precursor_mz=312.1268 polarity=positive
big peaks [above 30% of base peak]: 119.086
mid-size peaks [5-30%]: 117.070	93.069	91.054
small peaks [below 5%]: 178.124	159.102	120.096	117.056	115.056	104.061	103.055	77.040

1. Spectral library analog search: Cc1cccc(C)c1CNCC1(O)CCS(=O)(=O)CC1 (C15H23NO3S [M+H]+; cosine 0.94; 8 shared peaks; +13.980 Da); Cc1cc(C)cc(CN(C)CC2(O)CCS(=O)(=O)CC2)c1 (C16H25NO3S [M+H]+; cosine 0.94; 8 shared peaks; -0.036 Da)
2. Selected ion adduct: [M+H]+
3. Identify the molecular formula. C15H21NO4S
4. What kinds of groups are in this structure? ester, sulfone, tertiary amine, benzene ring
5. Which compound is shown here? (2,5-dimethylphenyl)methyl 2-(1,1-dioxo-1lambda6-thiomorpholin-4-yl)acetate
6. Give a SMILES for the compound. Cc1ccc(C)c(COC(=O)CN2CCS(=O)(=O)CC2)c1
7. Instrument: Bruker timsTOF Pro 2
8. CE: 40 eV
9. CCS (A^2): 225.2
